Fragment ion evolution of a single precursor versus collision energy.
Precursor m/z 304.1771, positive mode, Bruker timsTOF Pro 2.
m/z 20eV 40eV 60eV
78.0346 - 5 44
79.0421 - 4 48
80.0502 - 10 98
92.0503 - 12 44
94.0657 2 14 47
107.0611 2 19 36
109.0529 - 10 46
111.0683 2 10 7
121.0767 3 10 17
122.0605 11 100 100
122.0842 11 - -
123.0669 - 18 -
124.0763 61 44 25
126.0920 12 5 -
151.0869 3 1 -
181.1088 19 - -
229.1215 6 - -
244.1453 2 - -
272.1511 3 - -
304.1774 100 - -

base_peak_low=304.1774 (C15H22N5O2+); base_peak_high=122.0605 (C7H8NO+)
adduct	[M+H]+
fragments	181.1088 C8H13N4O+; 124.0763 C7H10NO+; 122.0842 C7H10N2+; 122.0605 C7H8NO+; 121.0767 C7H9N2+; 107.0611 C6H7N2+; 94.0657 C6H8N+; 92.0503 C6H6N+
formula	C15H21N5O2
smiles	COc1cncc(CN2CC(OC)C(c3cn(C)nn3)C2)c1
